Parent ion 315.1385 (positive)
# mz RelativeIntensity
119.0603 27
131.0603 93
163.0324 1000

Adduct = [M+H]+
Formula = C15H18N6S
Fragments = 163.0324 C8H7N2S+; 131.0603 C8H7N2+
Smiles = c1ccc2[nH]c(CSc3nnnn3C3CCCCC3)nc2c1
Instrument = Orbitrap ID-X
Collision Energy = NCE 30
